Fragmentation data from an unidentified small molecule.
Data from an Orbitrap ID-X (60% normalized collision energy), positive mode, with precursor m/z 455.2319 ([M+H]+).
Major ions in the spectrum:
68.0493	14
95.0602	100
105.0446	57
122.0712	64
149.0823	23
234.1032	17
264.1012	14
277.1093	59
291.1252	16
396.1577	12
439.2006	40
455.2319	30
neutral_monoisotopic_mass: 454.2230
What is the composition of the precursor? C25H27N8O+
For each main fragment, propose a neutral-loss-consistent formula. 439.2006 C24H23N8O+; 396.1577 C22H18N7O+; 291.1252 C17H15N4O+; 277.1093 C16H13N4O+; 149.0823 C7H9N4+
Peak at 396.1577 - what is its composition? C22H18N7O+
What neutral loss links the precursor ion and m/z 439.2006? CH4
Write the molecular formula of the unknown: C25H26N8O
Total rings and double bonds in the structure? 17
Substructure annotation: amide, benzene ring, pyridine, imidazole, pyrazole
Suggested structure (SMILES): CCc1cc(C(N)=O)ccc1-n1nc(C(C)C)c2c(-n3cnc(-c4cnn(C)c4)c3)ccnc21
